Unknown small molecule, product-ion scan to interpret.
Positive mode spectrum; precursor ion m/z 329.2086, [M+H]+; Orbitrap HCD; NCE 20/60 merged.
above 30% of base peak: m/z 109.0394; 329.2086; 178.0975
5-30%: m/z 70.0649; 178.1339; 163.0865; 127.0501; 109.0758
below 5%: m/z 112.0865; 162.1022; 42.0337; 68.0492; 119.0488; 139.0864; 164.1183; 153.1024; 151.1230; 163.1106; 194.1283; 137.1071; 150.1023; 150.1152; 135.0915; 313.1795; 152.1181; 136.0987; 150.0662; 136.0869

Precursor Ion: C17H25N6O+
Fragments: 178.1339 C10H16N3+; 178.0975 C9H12N3O+; 163.0865 C9H11N2O+; 109.0394 C5H5N2O+; 70.0649 C4H8N+
Formula: C17H24N6O
Smiles: Cc1cc(N2CCN(C(=O)c3ccnn3C)CC2)nc(C(C)C)n1
